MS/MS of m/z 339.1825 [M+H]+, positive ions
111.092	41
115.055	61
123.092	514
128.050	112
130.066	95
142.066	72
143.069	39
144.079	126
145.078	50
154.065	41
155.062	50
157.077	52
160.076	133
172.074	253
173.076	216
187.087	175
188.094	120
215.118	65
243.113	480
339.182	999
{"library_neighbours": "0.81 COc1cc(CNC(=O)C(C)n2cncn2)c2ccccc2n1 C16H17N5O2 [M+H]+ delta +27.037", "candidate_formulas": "C19H22N4O2 (+2.8 ppm), C9H20F2N10O2 (+4.0 ppm), C11H27ClN8S (-4.6 ppm), C12H19FN10O (+7.4 ppm); 37 CHNOPSFCl formulas within 10 ppm", "formula": "C19H22N4O2", "fragments": "243.113 C14H15N2O2+; 188.094 C11H12N2O+; 187.087 C11H11N2O+; 160.076 C10H10NO+; 123.092 C7H11N2+", "smiles": "COc1cc(CNC(=O)C(C)n2nc(C)cc2C)c2ccccc2n1", "name": "2-(3,5-dimethyl-1H-pyrazol-1-yl)-N-[(2-methoxyquinolin-4-yl)methyl]propanamide", "instrument": "Bruker timsTOF Pro 2", "collision_energy": "stepped 20/40/60 eV", "ccs": "180.9"}
